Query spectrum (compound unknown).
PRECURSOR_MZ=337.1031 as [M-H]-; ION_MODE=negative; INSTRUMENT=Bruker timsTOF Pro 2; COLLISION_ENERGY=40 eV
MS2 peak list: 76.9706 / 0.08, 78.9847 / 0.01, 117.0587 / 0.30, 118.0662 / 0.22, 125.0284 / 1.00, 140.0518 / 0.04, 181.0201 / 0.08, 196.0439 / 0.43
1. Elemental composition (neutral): C16H19FN2O3S
2. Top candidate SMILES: COc1ccc(F)cc1NC(C)c1ccc(NS(C)(=O)=O)cc1
